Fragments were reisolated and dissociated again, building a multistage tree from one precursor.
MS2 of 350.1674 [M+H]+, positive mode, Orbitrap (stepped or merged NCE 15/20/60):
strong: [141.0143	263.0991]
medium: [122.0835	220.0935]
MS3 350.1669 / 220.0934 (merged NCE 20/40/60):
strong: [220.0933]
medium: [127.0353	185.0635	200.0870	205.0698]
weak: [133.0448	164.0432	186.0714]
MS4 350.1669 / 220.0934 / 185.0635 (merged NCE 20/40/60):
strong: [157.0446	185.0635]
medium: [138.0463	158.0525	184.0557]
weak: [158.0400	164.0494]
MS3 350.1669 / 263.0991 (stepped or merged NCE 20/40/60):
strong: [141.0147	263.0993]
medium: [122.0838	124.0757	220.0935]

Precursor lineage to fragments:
C18H22F2N3O2+, minus C4H9NO gives C14H13F2N2O+
Determine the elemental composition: C18H21F2N3O2. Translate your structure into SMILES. Cn1cccc1C(CNC(=O)c1c(F)cccc1F)N1CCOCC1.
